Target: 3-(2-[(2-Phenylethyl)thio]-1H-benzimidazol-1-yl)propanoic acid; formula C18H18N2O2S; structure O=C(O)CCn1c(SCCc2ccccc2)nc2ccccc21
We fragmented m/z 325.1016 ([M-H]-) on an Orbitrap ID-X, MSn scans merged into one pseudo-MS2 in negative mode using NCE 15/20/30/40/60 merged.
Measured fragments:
below 5% | 148.0100 [C7H4N2S-]	325.1017 [C18H17N2O2S-]
5-30% | 41.0144	253.0806 [C15H13N2S-]
above 30% of base peak | 57.9756	117.0459 [C7H5N2-]	149.0178 [C7H5N2S-]
